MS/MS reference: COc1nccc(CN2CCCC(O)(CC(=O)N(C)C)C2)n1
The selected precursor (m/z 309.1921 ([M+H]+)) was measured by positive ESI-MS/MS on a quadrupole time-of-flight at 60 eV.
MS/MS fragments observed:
INTENSE, > 30 %:
82.0297 [C4H4NO+]	94.0659 [C6H8N+]	96.0815 [C6H10N+]	109.0404 [C5H5N2O+]	124.0637 [C6H8N2O+]
MODERATE, 5–30 %:
80.0504 [C5H6N+]	108.0816 [C7H10N+]
Ion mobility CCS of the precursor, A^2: 174.3
